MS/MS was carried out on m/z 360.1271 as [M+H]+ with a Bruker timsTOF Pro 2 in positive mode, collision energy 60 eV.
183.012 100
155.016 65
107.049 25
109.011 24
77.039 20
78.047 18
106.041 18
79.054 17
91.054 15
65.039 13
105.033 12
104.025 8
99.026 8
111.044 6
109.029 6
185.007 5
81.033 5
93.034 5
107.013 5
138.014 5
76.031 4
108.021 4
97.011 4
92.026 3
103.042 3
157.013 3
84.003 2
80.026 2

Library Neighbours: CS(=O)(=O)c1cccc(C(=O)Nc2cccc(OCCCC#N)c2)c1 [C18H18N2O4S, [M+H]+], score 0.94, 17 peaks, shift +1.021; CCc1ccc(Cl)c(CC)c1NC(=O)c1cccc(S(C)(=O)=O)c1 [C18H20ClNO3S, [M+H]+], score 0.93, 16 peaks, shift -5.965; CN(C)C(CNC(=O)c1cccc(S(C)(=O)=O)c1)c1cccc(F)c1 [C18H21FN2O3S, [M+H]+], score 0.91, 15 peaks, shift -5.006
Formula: C19H21NO4S
Smiles: c1ccc(S(C)(=O)=O)cc1C(=O)Nc1cccc(OC2CCCC2)c1
